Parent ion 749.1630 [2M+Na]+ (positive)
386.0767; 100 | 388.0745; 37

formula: C18H18ClNO5
instrument: Bruker timsTOF Pro 2
collision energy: stepped 20/40/60 eV
ccs: 251.4
